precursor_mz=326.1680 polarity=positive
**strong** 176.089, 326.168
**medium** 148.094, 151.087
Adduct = [M+H]+
Neutral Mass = 325.1602
Candidate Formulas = C16H21F2N3O2 (+1.7 ppm), C14H26F2NO3P (-3.4 ppm), C19H20FN3O (+5.2 ppm), C22H19N3 (+8.7 ppm), C15H29Cl2NO2 (+9.8 ppm); 30 CHNOPSFCl formulas within 10 ppm
Formula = C16H21F2N3O2
Fragments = 176.089 C8H12F2NO+; 148.094 C7H12F2N+
Smiles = CC1CN(C(=O)C2CCN(CC(F)F)CC2)c2cccnc2O1
Instrument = Bruker timsTOF Pro 2
Collision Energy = 20 eV
Ccs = 173.8
